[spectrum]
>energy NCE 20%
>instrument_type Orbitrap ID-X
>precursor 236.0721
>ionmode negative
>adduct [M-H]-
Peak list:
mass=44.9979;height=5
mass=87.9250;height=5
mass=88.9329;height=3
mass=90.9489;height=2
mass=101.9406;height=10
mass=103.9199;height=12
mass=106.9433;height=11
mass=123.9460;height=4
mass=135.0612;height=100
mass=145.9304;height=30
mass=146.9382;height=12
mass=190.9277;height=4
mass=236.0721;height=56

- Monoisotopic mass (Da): 237.0801
- Candidate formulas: C8H11N7S (-1.2 ppm), C15H11NO2 (+1.7 ppm), C7H12F5NO2 (+2.3 ppm), C12H12FNO3 (-3.1 ppm), C7H15N3O4S (+4.4 ppm); 9 CHNOPSFCl formulas within 5 ppm
- Identify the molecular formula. C12H12FNO3
